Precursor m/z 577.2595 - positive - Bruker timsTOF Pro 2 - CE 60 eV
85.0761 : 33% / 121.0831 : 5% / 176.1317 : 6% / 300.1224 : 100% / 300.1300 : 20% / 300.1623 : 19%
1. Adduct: [2M+Na]+
2. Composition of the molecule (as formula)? C12H23NO4S
3. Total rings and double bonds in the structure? 2
4. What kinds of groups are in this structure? methoxy, sulfonamide, piperidine
5. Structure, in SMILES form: C1CN(S(=O)(=O)CC2CCOC2)CC(C)(OC)C1
